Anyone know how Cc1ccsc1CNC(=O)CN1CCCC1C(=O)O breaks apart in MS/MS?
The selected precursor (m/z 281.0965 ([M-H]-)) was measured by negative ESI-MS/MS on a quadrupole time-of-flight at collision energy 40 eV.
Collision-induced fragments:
70.995:8,
96.004:3,
97.011:100,
99.056:3,
110.061:7,
112.040:2,
114.055:10,
124.022:5,
125.072:18,
126.056:60,
127.087:87,
153.067:9,
209.075:13,
221.038:2,
235.056:3
CCS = 167.4
